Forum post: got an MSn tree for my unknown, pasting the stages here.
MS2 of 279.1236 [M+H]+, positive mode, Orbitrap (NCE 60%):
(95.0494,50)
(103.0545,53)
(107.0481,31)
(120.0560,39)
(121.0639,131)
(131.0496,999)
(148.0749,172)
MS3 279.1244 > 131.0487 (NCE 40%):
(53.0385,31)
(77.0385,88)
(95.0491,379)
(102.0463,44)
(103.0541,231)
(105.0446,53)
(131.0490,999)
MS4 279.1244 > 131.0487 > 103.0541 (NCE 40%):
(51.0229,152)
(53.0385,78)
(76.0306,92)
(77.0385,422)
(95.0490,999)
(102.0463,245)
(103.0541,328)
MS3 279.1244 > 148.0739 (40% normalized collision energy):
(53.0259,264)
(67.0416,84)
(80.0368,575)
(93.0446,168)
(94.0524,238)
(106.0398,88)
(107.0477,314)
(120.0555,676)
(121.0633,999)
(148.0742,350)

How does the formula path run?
C16H15N4O+ -(C7H8N4)-> C9H7O+ -(CO)-> C8H7+
C16H15N4O+ -(C9H7O)-> C7H8N4+
Formula: C16H14N4O
Smiles: Cc1[nH]nc2ncc(NCc3ccc4occc4c3)cc12
